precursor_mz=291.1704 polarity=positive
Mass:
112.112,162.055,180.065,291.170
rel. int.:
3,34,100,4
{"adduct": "[M+H]+", "candidate_formulas": "C16H22N2O3 (+0.3 ppm), C14H24F2N2S (+1.0 ppm), C13H23FN2O4 (-3.7 ppm), C10H23N6O2P (+3.8 ppm), C11H22F4N2O2 (+4.8 ppm); 7 CHNOPSFCl formulas within 5 ppm", "formula": "C16H22N2O3", "fragments": "162.055 C9H8NO2+", "smiles": "CC1CN(C(=O)c2cccn(C3CC3)c2=O)C(C)C(C)O1", "instrument": "Orbitrap ID-X", "collision_energy": "NCE 30%"}
